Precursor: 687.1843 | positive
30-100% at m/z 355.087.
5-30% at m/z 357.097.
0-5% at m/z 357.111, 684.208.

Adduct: [2M+Na]+
Neutral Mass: 332.0972
Formula: C17H14F2N2O3
Instrument: Bruker timsTOF Pro 2
Collision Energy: 20 eV
Ccs: 237.9
